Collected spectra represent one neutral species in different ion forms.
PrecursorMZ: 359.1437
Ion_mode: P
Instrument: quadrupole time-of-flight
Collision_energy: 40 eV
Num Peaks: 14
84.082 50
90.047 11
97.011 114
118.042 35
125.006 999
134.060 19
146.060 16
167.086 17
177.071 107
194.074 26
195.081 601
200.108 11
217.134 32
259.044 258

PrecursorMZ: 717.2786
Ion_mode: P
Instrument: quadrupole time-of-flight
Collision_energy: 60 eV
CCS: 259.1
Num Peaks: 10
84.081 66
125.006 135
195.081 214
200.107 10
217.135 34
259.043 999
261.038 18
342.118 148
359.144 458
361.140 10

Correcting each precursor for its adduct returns 358.1364 from 359.1437 as [M+H]+; 358.1357 from 717.2786 as [2M+H]+.
1. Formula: C19H22N2O3S
2. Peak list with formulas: from the [M+H]+ precursor, 259.044 C14H11O3S+; 125.006 C6H5OS+; 118.042 C8H6O+; 97.011 C5H5S+; 84.082 C5H10N+
3. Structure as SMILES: NC1CCCN(C(=O)c2ccccc2CS(=O)(=O)c2ccccc2)C1
